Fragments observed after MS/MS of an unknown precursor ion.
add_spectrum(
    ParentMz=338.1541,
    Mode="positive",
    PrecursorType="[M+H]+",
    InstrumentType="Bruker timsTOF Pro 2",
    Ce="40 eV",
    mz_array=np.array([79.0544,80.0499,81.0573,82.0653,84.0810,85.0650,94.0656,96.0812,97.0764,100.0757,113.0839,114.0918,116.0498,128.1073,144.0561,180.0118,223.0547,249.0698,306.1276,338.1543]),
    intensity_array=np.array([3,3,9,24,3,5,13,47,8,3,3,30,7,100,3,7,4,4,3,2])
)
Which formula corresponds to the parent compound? C16H23N3O3S
What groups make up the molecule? methoxy, tertiary amine, nitrile, sulfonamide, benzene ring, pyrrolidine
Putative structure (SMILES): COC1CC(CN(C)S(=O)(=O)c2cccc(C)c2C#N)N(C)C1
Any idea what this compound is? 2-cyano-N-{[(2S,4S)-4-methoxy-1-methylpyrrolidin-2-yl]methyl}-N,3-dimethylbenzene-1-sulfonamide
